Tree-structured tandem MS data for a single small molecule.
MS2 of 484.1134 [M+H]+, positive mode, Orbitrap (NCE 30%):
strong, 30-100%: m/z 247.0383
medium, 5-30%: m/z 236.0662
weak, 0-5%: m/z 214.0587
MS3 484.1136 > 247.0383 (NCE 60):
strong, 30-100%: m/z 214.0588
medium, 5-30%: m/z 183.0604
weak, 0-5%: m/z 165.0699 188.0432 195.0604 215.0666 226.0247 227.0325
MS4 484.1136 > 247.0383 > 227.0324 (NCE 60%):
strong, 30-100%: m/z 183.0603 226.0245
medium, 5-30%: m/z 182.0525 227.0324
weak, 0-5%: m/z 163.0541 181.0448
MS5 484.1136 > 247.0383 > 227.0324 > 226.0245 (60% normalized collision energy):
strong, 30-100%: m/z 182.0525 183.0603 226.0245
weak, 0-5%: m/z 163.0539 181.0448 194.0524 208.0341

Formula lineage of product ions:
C24H20F2N3O4S+ -(C10H11N3O4)-> C14H9F2S+ -(FH)-> C14H8FS+ -(H)-> C14H7FS+
formula: C24H19F2N3O4S
smiles: O=C1c2c(O)c(=O)ccn2N(C2c3ccccc3SCc3c2ccc(F)c3F)C2COCCN12
name: Baloxavir
